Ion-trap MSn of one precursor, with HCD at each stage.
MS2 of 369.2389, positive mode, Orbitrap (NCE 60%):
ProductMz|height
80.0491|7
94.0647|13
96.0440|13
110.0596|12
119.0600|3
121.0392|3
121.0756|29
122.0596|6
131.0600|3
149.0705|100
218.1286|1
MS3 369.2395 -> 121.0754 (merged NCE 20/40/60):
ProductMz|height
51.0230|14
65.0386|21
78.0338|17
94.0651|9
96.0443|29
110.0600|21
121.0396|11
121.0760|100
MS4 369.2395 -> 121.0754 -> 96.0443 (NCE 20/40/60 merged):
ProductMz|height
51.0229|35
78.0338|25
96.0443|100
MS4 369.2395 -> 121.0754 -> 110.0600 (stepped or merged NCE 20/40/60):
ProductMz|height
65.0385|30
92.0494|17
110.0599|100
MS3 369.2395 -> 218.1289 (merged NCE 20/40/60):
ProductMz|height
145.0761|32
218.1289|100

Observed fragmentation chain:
C20H29N6O+ -(C13H20N4O)-> C7H9N2+
C20H29N6O+ -(C8H13N3)-> C12H16N3O+
{"adduct": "[M+H]+", "formula": "C20H28N6O", "smiles": "Cc1cc(N2CCN(C(=O)c3cccnc3N(C)C)CC2)nc(C(C)C)n1", "name": "N,N-dimethyl-3-{4-[6-methyl-2-(propan-2-yl)pyrimidin-4-yl]piperazine-1-carbonyl}pyridin-2-amine"}
